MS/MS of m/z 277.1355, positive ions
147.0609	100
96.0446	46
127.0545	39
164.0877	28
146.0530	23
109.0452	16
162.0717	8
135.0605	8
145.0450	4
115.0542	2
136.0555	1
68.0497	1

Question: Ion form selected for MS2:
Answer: [M+H]+
Question: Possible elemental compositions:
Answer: C16H21O2P (+1.1 ppm), C12H18F2N2O3 (-1.2 ppm), C15H17FN2O2 (+3.0 ppm), C15H20N2OS (-5.1 ppm), C18H16N2O (+7.1 ppm); 19 CHNOPSFCl formulas within 10 ppm
Question: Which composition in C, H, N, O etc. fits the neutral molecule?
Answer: C15H17FN2O2
Question: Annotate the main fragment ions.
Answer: 147.0609 C10H8F+, 127.0545 C10H7+, 96.0446 C5H6NO+
Question: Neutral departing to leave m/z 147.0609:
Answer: C5H10N2O2
Question: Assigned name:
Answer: 5-(4-fluorophenyl)-1-[(5-methyl-1,2-oxazol-4-yl)methyl]pyrrolidin-3-ol
Question: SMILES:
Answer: Cc1oncc1CN1CC(O)CC1c1ccc(F)cc1
Question: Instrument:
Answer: Bruker timsTOF Pro 2
Question: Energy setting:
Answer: 40 eV
Question: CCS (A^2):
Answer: 161.8
